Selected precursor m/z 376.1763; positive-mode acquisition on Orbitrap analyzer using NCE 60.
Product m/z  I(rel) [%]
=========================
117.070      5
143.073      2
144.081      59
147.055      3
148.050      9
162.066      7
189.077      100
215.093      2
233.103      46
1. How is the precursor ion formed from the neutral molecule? [M+H]+
2. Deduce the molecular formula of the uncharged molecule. C21H21N5O2
3. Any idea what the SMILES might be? O=c1c2cnc(N3CCOCC3)nc2ccn1CCc1c[nH]c2ccccc12
